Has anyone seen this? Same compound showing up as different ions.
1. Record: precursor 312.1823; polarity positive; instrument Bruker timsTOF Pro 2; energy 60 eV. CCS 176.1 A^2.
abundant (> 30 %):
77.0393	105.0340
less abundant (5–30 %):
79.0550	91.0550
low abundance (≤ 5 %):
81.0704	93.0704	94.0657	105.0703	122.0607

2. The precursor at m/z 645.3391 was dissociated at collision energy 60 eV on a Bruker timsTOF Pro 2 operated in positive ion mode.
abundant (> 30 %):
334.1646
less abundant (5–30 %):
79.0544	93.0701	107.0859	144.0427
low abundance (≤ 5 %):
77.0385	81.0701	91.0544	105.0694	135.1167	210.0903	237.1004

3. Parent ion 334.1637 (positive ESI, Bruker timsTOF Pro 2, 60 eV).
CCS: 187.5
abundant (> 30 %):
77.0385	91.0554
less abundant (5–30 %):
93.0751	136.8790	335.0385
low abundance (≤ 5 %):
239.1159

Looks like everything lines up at 311.1750 from 312.1823 as [M+H]+; 311.1749 from 645.3391 as [2M+Na]+; 311.1745 from 334.1637 as [M+Na]+ neutral.
Predicted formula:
C17H21N5O
Which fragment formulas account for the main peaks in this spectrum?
from the [2M+Na]+ precursor, 334.1646 C17H21N5NaO+; 144.0427 C7H7NNaO+; 79.0544 C6H7+
Structure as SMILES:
C=C(C)Cn1nnc(C2(NC(=O)c3ccccc3)CCCC2)n1
